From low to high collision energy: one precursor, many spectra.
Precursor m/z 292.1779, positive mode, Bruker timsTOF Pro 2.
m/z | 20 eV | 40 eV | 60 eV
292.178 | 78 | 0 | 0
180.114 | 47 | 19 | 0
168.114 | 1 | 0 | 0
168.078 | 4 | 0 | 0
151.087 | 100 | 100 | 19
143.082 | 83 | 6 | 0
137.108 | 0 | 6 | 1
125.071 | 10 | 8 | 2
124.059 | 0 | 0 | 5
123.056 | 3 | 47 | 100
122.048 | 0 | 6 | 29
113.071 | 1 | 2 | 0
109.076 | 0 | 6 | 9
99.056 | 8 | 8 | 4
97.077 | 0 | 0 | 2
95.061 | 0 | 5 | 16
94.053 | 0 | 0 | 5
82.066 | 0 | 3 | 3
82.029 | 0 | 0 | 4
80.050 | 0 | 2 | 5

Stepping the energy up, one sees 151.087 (C8H11N2O+) lose its lead to 123.056 (C6H7N2O+).
{"adduct": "[M+H]+", "fragments": "180.114 C9H14N3O+; 151.087 C8H11N2O+; 125.071 C6H9N2O+; 123.056 C6H7N2O+; 95.061 C5H7N2+", "formula": "C14H21N5O2", "name": "1-[1-(1-ethyl-3,5-dimethyl-1H-pyrazole-4-carbonyl)azetidin-3-yl]imidazolidin-2-one", "smiles": "CCn1nc(C)c(C(=O)N2CC(N3CCNC3=O)C2)c1C"}
